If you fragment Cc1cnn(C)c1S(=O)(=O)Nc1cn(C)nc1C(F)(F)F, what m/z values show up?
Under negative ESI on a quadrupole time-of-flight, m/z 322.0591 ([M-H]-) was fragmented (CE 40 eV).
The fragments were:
abundant [30-100%] at m/z 95.0614 [C5H7N2-], 159.0235 [C5H7N2O2S-], 164.0440 [C5H5F3N3-], 307.0357 [C9H8F3N5O2S-], 322.0595 [C10H11F3N5O2S-].
less abundant [5-30%] at m/z 149.0214, 243.0737.
low abundance [0-5%] at m/z 160.0227.
CCS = 161.5
